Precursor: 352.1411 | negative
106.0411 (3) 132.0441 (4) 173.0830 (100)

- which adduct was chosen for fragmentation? [M+HCOO]-
- Formula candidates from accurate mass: C13H22FNO6 (-0.7 ppm), C17H17N5O (-1.3 ppm), C12H17F4N5 (+2.9 ppm), C16H21NO5 (+3.0 ppm), C11H22ClF4N3 (-3.1 ppm); 11 CHNOPSFCl formulas within 5 ppm
- What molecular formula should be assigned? C17H17N5O
- MS2 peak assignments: 173.0830 C9H9N4-; 132.0441 C6H4N4-
- Canonical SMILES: Cc1ccc(NC(=O)Nc2cccn3nc(C4CC4)nc23)cc1
- Compound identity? 3-{2-CYCLOPROPYL-[1,2,4]TRIAZOLO[1,5-A]PYRIDIN-8-YL}-1-(4-METHYLPHENYL)UREA
- Which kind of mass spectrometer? Orbitrap ID-X, MSn scans merged into one pseudo-MS2
- CE: merged NCE 20/30/40/60
